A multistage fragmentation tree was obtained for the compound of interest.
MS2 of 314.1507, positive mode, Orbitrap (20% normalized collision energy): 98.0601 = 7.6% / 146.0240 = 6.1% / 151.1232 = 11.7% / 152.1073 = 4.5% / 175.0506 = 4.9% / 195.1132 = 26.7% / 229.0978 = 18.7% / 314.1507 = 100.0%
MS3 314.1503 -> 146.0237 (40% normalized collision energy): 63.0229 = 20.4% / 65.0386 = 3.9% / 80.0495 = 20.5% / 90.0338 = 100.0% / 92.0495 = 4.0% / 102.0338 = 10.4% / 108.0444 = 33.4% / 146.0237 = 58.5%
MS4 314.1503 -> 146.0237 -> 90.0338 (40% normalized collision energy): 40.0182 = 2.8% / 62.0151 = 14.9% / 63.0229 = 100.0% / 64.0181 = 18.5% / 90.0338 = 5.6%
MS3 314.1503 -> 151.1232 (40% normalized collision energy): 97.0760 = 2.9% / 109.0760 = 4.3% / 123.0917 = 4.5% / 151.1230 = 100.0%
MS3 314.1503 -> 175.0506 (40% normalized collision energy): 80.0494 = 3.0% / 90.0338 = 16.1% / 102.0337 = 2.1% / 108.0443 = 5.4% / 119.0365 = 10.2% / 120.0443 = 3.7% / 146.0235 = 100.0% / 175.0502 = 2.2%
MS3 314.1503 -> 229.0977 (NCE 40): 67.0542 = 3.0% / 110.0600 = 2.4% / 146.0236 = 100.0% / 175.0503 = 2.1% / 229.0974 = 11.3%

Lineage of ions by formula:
C17H20N3O3+ -(C9H16N2O)-> C8H4NO2+ -(C2O2)-> C6H4N+
C17H20N3O3+ -(C8H5NO3)-> C9H15N2+
C17H20N3O3+ -(C8H13NO)-> C9H7N2O2+
C17H20N3O3+ -(C4H7NO)-> C13H13N2O2+
adduct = [M+H]+
formula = C17H19N3O3
smiles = C1CCN(C(=O)c2cc3ncccc3o2)CC1N1CCCC1=O
